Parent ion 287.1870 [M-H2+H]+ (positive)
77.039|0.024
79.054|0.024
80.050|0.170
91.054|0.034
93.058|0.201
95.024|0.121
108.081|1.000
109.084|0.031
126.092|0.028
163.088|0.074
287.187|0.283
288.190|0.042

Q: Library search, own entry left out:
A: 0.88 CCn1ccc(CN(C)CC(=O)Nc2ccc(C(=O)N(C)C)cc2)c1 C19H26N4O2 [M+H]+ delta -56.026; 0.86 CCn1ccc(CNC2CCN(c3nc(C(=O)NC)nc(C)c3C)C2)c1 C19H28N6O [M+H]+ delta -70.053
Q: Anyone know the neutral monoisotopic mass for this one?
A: 288.1950
Q: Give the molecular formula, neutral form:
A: C16H24N4O
Q: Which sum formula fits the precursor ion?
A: C16H23N4O+
Q: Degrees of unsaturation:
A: 7
Q: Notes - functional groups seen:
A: amide, secondary amine, pyrrolidine, pyrazole
Q: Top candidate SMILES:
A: C1CC1(NC(=O)c1ccnn1C1CCCC1)C1CCNC1
Q: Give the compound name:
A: 1-cyclopentyl-N-[1-(pyrrolidin-3-yl)cyclopropyl]-1H-pyrazole-5-carboxamide
Q: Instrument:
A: Bruker timsTOF Pro 2
Q: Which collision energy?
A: stepped 20/40/60 eV
Q: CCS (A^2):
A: 174.5
